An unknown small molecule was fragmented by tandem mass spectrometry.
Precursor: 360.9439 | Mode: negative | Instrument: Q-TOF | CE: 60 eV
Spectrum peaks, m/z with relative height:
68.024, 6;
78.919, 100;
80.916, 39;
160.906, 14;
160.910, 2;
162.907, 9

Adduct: [M-H]-
Formula: C10H11BrN4O2S2
Smiles: O=S(=O)(NC1CCCn2ncnc21)c1sccc1Br
